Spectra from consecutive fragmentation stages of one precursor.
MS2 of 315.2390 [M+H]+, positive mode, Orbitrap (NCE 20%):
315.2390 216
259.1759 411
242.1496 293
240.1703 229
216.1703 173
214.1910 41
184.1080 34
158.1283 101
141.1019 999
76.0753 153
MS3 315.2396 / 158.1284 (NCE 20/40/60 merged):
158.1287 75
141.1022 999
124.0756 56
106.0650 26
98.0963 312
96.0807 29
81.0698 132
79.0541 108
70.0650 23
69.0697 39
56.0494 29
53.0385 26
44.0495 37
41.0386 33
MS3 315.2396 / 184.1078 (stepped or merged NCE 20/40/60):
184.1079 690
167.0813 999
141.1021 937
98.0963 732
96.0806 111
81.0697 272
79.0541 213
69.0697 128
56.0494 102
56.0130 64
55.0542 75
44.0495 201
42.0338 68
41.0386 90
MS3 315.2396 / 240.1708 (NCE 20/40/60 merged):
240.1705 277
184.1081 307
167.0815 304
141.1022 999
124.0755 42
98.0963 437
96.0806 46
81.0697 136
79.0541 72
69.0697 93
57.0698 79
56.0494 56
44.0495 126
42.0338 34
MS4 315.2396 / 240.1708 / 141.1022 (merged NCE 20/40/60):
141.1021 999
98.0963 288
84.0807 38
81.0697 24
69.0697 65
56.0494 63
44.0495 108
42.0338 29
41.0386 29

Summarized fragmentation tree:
C15H31N4O3+, minus C8H15NO2 gives C7H16N3O+
C15H31N4O3+, minus C7H17NO gives C8H14N3O2+
C15H31N4O3+, minus C3H9NO gives C12H22N3O2+, minus C5H9NO gives C7H13N2O+
1. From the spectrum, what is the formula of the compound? C15H30N4O3
2. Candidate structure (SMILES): C1CC(CNC(=O)NCCOC)CCN1C(=O)NC(C)(C)C
